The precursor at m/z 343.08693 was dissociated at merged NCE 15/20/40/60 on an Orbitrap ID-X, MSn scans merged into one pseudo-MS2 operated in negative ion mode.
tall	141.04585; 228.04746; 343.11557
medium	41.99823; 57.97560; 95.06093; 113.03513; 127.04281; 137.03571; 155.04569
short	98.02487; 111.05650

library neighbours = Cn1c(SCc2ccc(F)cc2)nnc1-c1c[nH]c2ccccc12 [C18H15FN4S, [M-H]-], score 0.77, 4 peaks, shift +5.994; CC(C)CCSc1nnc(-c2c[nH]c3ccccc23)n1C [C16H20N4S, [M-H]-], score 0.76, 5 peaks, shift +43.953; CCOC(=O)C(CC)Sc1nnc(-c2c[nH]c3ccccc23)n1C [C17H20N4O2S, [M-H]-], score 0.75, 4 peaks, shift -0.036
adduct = [M+Cl]-
formula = C15H17FN2O4
fragments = 155.04569 C6H7N2O3-; 137.03571 C6H5N2O2-; 113.03513 C4H5N2O2-; 95.06093 C5H7N2-; 41.99823 CNO-
groups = amide; imide; methoxy; benzene ring; aryl fluoride
smiles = COC(CNC(=O)CN1C(=O)CCC1=O)c1cccc(F)c1
